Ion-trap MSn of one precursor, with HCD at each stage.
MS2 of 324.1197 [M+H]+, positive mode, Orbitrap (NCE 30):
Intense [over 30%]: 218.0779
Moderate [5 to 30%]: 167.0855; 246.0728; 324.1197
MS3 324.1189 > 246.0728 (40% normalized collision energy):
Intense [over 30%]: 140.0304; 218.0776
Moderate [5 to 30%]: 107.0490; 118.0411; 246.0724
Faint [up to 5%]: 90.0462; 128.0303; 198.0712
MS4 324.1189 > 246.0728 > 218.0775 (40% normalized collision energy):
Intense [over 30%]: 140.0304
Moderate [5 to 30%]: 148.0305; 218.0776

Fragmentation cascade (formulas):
C20H16F2NO+ -(C6H6)-> C14H10F2NO+ -(CO)-> C13H10F2N+
Question: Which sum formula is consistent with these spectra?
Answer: C20H15F2NO
Question: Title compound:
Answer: N-(2,6-difluorophenyl)-2,2-diphenylacetamide
Question: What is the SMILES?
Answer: O=C(Nc1c(F)cccc1F)C(c1ccccc1)c1ccccc1
